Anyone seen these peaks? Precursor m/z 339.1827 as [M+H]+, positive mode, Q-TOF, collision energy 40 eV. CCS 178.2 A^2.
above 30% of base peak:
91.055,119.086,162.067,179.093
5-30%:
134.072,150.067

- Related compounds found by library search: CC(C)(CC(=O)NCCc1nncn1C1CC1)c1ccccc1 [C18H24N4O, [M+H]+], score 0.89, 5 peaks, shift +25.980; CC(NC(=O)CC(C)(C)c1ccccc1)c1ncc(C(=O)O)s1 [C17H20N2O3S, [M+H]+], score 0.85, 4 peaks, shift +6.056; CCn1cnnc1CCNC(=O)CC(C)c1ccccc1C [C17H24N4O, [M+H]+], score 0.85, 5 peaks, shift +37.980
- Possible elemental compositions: C12H22N10S (+1.4 ppm), C19H22N4O2 (+3.4 ppm), C11H23F5N4O2 (+3.9 ppm), C16H26N4O2S (-6.6 ppm), C18H26O6 (+7.3 ppm); 37 CHNOPSFCl formulas within 10 ppm
- Empirical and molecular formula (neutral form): C19H22N4O2
- Interpreted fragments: 179.093 C8H11N4O+, 162.067 C8H8N3O+, 119.086 C9H11+
- Functional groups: amide, benzene ring, furan
- Tentative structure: CC(C)(CC(=O)NCCc1nnc(-c2ccco2)[nH]1)c1ccccc1
